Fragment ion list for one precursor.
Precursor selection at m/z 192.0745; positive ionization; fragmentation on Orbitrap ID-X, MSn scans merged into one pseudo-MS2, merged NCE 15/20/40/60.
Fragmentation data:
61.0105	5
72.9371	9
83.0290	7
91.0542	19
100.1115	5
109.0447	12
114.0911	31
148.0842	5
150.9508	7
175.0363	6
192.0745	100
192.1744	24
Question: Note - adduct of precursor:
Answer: [M+Na]+
Question: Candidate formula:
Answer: C7H11N3O2
Question: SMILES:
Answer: Cc1c(C(=O)O)nnn1C(C)C
Question: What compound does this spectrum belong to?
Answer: 5-methyl-1-(propan-2-yl)-1H-1,2,3-triazole-4-carboxylic acid
